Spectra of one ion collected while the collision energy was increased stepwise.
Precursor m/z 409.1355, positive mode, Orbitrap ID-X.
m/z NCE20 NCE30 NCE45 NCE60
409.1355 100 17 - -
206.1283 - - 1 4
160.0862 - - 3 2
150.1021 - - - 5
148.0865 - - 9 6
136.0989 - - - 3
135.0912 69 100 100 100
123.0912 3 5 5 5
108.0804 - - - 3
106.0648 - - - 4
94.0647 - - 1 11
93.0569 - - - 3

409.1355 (C18H25N4O3S2+) is most intense at low collision energy but is overtaken by 135.0912 (C8H11N2+) at high collision energy.
Which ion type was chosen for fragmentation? [M+H]+
What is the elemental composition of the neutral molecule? C18H24N4O3S2
Structure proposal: CN(C)c1ccc(CNC(=O)C2CCN(S(=O)(=O)c3cccs3)CC2)cn1
